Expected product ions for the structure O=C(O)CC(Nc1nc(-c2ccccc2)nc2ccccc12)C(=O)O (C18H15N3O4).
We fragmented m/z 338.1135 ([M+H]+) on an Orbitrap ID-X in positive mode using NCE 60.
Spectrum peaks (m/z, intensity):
205.0760 100 C14H9N2+
234.1026 63 C15H12N3+
248.1182 58 C16H14N3+
221.1075 40
207.0918 35 C14H11N2+
222.1028 12 C14H12N3+
206.0838 7 C14H10N2+
246.1026 6 C16H12N3+
233.0948 5
223.0867 5
129.0448 4 C8H5N2+
274.0978 3 C17H12N3O+
131.0604 3 C8H7N2+
104.0495 2
